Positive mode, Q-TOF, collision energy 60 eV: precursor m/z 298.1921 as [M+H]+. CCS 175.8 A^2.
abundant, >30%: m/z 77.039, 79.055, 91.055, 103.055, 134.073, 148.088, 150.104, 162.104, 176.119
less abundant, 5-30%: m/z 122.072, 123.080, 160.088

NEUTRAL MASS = 297.1841
PRECURSOR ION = C18H24N3O+
FRAGMENTS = 176.119 C10H14N3+; 162.104 C9H12N3+; 148.088 C8H10N3+; 134.073 C7H8N3+; 103.055 C8H7+; 91.055 C7H7+; 79.055 C6H7+; 77.039 C6H5+
DIAGNOSTIC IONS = 91.055 = benzyl/tropylium; 77.039 = phenyl
FORMULA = C18H23N3O
RDBE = 9
GROUPS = benzene ring
SMILES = CCc1cccc(OCCn2nc(C3CC3)nc2C2CC2)c1
